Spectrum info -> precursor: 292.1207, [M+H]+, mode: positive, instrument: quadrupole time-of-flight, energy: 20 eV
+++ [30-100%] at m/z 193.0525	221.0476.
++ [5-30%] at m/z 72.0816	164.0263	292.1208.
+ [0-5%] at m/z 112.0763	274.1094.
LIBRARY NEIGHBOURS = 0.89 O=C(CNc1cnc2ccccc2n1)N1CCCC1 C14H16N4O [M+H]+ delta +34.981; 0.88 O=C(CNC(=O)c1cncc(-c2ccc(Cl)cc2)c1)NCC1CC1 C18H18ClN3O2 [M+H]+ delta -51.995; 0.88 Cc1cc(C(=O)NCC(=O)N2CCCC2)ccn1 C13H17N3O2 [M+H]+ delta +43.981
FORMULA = C13H14FN5O2
FRAGMENTS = 221.0476 C9H6FN4O2+; 193.0525 C8H6FN4O+; 72.0816 C4H10N+
RDBE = 9
SMILES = C1CCCN1C(=O)CNC(=O)c1cc(F)cc2n[nH]nc12
